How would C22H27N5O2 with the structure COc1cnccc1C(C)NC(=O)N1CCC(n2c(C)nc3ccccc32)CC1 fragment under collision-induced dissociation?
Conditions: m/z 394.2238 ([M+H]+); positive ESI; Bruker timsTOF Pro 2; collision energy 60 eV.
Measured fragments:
77.0398:5[C6H5+] 84.0813:7[C5H10N+] 92.0488:2[C6H6N+] 95.0367:14 106.0665:28[C7H8N+] 108.0444:10[C6H6NO+] 108.0695:5[C6H8N2+] 119.0666:5 121.0417:32 133.0768:15[C8H9N2+] 135.0548:4 135.0684:2 136.0648:10 136.0765:26[C8H10NO+] 137.0940:3 151.0859:3 164.0589:41 179.0828:100[C9H11N2O2+]
CCS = 273.2
